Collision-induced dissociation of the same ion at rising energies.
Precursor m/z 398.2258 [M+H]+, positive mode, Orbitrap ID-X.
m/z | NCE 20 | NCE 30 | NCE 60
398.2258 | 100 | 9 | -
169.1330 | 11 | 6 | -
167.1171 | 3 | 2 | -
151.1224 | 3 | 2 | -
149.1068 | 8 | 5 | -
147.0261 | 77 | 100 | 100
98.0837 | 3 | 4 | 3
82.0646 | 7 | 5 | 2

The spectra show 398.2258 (C23H32N3OS+) as the strongest signal at low energy, with 147.0261 (C9H7S+) taking its place at high energy.
1. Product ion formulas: 169.1330 C9H17N2O+; 147.0261 C9H7S+
2. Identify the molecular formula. C23H31N3OS
3. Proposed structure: CN1CCN(CC#CCOC2CCN(Cc3csc4ccccc34)CC2)CC1
4. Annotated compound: 1-[4-({1-[(1-benzothiophen-3-yl)methyl]piperidin-4-yl}oxy)but-2-yn-1-yl]-4-methylpiperazine
